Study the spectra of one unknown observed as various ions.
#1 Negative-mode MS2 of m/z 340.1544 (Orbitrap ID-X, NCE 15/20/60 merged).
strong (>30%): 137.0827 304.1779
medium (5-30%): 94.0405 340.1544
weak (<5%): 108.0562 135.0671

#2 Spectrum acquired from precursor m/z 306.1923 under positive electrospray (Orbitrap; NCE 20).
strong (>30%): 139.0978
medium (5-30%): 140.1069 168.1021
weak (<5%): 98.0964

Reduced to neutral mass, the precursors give 305.1850 from 340.1544 as [M+Cl]-; 305.1850 from 306.1923 as [M+H]+.
1. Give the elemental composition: C15H23N5O2
2. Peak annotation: from the [M+H]+ precursor, 168.1021 C9H14NO2+; 140.1069 C8H14NO+; 139.0978 C6H11N4+
3. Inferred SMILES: C1CCCC(NC(C)=O)(C(=O)N2CCC(c3ncn[nH]3)C2)C1
